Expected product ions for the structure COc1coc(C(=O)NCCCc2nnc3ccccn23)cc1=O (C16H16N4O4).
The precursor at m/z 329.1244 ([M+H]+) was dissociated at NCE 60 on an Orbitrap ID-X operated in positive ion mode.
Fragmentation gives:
93.045 <28>
94.052 <3>
111.055 <3>
112.015 <3> [C5H4O3+]
120.056 <3> [C6H6N3+]
127.039 <11> [C6H7O3+]
132.056 <11> [C7H6N3+]
133.063 <5> [C7H7N3+]
146.071 <7> [C8H8N3+]
160.087 <100> [C9H10N3+]
203.093 <25> [C10H11N4O+]
